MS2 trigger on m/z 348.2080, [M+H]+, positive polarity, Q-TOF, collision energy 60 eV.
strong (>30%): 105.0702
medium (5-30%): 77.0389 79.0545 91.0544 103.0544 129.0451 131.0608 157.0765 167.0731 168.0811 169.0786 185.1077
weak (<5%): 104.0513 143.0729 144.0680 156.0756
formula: C22H25N3O
smiles: CC(CC(=O)NC1CCN(c2ccccc2C#N)CC1)c1ccccc1
